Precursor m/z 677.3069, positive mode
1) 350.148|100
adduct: [2M+Na]+
formula: C18H21N3O3
instrument: Bruker timsTOF Pro 2
collision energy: stepped 20/40/60 eV
ccs: 264.1
